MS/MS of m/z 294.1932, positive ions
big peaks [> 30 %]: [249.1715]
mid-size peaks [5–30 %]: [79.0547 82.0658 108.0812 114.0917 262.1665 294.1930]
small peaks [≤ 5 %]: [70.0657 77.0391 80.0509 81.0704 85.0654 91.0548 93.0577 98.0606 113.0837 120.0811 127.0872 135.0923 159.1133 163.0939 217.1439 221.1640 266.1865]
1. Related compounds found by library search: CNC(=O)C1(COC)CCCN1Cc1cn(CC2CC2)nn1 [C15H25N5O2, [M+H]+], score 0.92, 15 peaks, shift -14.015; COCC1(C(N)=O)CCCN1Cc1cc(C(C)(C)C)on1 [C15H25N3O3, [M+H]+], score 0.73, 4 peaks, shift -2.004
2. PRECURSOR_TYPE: [M+H]+
3. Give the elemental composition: C14H23N5O2
4. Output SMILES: c1(CN2CCCC2(COC)C(N)=O)cn(CC2CC2)nn1
5. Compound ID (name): 1-{[1-(cyclopropylmethyl)-1H-1,2,3-triazol-4-yl]methyl}-2-(methoxymethyl)pyrrolidine-2-carboxamide
6. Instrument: Bruker timsTOF Pro 2
7. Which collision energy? 20/40/60 eV combined
8. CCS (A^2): 170.9
